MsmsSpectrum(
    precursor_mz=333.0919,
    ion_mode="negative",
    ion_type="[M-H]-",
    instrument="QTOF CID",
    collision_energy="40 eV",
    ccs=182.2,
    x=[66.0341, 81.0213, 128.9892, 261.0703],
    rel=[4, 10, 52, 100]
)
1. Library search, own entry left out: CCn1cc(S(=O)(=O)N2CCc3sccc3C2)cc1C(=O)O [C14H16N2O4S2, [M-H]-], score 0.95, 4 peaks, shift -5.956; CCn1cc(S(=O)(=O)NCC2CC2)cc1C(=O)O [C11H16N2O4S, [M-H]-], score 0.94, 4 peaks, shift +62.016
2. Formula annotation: C16H18N2O4S
3. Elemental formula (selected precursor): C16H17N2O4S-
4. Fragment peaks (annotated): 261.0703 C13H13N2O2S-, 128.9892 C4H3NO2S-, 66.0341 C4H4N-
5. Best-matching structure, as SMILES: CCn1cc(S(=O)(=O)N2CCc3ccccc3C2)cc1C(=O)O
